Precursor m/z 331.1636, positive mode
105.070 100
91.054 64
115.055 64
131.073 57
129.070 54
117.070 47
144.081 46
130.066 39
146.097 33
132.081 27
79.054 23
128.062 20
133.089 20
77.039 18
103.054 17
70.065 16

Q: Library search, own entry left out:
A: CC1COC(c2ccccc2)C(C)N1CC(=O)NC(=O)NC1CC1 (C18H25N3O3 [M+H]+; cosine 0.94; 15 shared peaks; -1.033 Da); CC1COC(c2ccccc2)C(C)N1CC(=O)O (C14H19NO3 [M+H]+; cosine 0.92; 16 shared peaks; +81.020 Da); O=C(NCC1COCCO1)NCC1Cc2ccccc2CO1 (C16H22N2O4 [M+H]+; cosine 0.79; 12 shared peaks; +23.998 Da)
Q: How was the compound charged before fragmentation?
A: [M+H]+
Q: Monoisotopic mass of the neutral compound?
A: 330.1555
Q: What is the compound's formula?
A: C16H21F3N2O2
Q: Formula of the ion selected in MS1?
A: C16H22F3N2O2+
Q: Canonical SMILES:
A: O1CC(C)N(CC(=O)NCC(F)(F)F)C(C)C1c1ccccc1
Q: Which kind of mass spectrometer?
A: Bruker timsTOF Pro 2
Q: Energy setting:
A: 60 eV
Q: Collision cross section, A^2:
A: 175.5
